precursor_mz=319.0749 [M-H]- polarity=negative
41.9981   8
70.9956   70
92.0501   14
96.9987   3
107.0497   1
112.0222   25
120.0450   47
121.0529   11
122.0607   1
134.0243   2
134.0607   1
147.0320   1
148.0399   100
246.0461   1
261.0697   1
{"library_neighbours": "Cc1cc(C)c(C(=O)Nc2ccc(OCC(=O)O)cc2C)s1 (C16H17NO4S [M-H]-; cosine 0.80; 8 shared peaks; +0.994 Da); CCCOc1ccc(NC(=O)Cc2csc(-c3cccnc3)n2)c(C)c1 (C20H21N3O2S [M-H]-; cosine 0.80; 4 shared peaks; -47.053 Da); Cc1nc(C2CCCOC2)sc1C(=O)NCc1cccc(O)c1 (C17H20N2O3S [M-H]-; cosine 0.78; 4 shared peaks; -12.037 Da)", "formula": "C15H16N2O4S", "rdbe": "9", "smiles": "Cc1nc(C)c(C(=O)Nc2ccc(OCC(=O)O)cc2C)s1", "instrument": "Orbitrap ID-X", "collision_energy": "NCE 60%"}
